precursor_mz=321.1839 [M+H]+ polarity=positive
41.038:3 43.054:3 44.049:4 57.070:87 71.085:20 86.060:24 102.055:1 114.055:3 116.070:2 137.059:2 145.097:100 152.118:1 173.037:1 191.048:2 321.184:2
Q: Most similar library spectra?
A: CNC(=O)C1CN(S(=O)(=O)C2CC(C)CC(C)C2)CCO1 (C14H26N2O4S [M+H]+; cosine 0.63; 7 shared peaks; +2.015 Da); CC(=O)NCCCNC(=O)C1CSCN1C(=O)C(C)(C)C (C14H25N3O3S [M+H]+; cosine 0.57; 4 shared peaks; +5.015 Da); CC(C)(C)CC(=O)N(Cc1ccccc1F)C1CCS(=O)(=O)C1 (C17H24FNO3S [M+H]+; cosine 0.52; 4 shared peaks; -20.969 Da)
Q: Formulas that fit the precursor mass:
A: C7H23ClF2N10 (+0.8 ppm), C14H28N2O4S (-1.1 ppm), C22H24O2 (-3.1 ppm), C16H29ClO4 (+3.7 ppm), C15H29O5P (+4.3 ppm); 14 CHNOPSFCl formulas within 5 ppm
Q: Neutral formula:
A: C14H28N2O4S
Q: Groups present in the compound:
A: amide, sulfonamide, morpholine
Q: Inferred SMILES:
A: CNC(=O)C1CN(S(=O)(=O)CC(C(C)C)C(C)C)CCO1
Q: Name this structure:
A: N-methyl-4-[3-methyl-2-(propan-2-yl)butanesulfonyl]morpholine-2-carboxamide
Q: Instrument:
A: Orbitrap ID-X
Q: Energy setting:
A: NCE 30
